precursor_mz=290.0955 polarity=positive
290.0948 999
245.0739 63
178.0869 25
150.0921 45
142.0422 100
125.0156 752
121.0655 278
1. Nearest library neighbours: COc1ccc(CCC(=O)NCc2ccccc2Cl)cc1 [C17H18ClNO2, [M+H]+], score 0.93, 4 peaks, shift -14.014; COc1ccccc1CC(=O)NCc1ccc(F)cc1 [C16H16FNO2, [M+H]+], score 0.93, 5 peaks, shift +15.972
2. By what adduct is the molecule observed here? [M+H]+
3. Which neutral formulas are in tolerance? C9H18F2NO5P (-2.9 ppm), C16H16ClNO2 (+4.4 ppm), C6H14ClF2N7O2 (+5.8 ppm), C11H13F6NO (-6.6 ppm); 41 CHNOPSFCl formulas within 10 ppm
4. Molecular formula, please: C16H16ClNO2
5. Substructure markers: 125.0156 = chlorobenzyl; 121.0655 = methoxybenzyl
6. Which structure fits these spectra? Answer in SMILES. COc1ccc(CC(=O)NCc2cccc(Cl)c2)cc1
7. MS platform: Bruker timsTOF Pro 2
8. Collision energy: 20 eV
